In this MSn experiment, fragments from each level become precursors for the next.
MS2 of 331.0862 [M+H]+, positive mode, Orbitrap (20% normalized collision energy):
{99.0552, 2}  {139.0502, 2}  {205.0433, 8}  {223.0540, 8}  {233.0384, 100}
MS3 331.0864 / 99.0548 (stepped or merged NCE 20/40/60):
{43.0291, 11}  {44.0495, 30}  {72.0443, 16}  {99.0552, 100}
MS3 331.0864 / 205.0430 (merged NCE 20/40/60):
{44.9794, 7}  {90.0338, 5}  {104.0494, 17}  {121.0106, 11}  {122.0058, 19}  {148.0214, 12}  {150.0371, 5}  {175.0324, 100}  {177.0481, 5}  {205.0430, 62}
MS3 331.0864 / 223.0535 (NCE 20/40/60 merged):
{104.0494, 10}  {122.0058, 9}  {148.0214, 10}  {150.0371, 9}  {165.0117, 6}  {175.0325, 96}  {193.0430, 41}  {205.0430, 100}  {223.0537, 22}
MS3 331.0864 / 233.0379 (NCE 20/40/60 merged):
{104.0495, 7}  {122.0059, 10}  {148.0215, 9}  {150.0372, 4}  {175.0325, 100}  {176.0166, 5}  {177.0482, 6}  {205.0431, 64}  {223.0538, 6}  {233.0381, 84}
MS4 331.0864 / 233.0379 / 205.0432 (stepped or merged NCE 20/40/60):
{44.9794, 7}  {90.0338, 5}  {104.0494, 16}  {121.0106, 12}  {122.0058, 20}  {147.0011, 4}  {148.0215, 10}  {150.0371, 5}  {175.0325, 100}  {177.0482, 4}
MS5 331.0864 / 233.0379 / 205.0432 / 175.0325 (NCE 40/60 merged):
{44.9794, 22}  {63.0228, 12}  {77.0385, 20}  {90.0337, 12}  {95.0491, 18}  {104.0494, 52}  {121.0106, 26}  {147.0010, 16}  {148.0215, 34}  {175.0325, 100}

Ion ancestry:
C15H15N4O3S+, minus C11H8N2O2S gives C4H7N2O+
C15H15N4O3S+, minus C5H6N2O2 gives C10H9N2OS+
C15H15N4O3S+, minus C4H6N2O gives C11H9N2O2S+, minus CO gives C10H9N2OS+, minus CH2O gives C9H7N2S+
1. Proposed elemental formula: C15H14N4O3S
2. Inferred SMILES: Cc1cc(NC(=O)Cn2cnc3sc4c(c3c2=O)CCC4)no1
